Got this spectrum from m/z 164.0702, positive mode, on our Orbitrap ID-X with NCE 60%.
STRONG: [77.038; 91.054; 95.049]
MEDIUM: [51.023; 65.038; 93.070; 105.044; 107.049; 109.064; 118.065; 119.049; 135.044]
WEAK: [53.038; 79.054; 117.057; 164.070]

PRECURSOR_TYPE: [M+H]+. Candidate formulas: C9H9NO2 (-2.5 ppm), C4H10ClN5 (+2.8 ppm). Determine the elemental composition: C9H9NO2. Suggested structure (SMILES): O=C(O)c1ccc2c(c1)CNC2. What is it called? Isoindoline-5-carboxylic acid.
